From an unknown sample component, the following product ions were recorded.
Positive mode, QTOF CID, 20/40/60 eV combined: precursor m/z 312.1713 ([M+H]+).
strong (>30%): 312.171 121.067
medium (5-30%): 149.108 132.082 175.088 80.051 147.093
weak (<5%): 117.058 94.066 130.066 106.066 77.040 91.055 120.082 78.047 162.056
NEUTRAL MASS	311.1634
PRECURSOR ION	C18H22N3O2+
FRAGMENTS	149.108 C9H13N2+; 132.082 C9H10N+; 121.067 C8H9O+
DIAGNOSTIC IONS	121.067 = methoxybenzyl, 91.055 = benzyl/tropylium, 77.040 = phenyl
FORMULA	C18H21N3O2
RDBE	10
GROUPS	methoxy; urea; benzene ring; pyridine; pyrrolidine
SMILES	COc1ccc(CNC(=O)N2CCCC2c2cccnc2)cc1
